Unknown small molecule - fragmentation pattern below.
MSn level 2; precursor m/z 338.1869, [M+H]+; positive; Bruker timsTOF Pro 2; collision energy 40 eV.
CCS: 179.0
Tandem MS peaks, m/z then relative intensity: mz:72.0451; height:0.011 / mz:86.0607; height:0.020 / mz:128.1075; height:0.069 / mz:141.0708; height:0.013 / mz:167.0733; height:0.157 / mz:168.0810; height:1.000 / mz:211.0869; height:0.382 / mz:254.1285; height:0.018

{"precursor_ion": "C20H24N3O2+", "formula": "C20H23N3O2", "smiles": "c1(-c2cccc(CNC(=O)N3CCOCC3C3CC3)c2)ccccn1"}
